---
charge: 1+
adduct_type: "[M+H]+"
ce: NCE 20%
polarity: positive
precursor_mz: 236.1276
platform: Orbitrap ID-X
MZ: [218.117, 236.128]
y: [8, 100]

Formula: C13H17NO3
Groups: carboxylic acid; pyridine
Smiles: C1(C(C)C)CCc2[nH]c(=O)c(C(=O)O)cc2C1
